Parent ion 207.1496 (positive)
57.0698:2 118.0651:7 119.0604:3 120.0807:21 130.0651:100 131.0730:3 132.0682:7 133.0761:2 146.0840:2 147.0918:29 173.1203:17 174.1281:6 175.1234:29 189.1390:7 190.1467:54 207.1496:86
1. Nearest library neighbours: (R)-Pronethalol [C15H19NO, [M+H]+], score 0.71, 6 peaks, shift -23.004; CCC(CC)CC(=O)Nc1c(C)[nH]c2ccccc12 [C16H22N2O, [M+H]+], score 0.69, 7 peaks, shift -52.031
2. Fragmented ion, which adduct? [M+H]+
3. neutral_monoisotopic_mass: 206.1419
4. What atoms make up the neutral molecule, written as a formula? C12H18N2O
5. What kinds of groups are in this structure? benzene ring
6. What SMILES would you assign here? CCCCc1ccc(N=CNO)c(C)c1
7. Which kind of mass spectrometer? Orbitrap ID-X
8. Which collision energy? NCE 20/30/45/60 merged
